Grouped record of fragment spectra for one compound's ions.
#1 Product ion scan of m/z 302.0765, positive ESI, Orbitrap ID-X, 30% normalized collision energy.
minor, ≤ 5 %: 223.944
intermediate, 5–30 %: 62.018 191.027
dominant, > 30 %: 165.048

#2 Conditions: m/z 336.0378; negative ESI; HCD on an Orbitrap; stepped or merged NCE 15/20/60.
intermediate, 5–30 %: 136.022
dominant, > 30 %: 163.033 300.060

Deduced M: 301.0692 from 302.0765 as [M+H]+; 301.0684 from 336.0378 as [M+Cl]-.
What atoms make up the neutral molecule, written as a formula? C15H12FN3OS
Major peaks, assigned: from the [M+H]+ precursor, 191.027 C9H7N2OS+, 165.048 C8H9N2S+
Connectivity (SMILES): Cc1ccc2nc(NC(=O)Nc3ccc(F)cc3)sc2c1
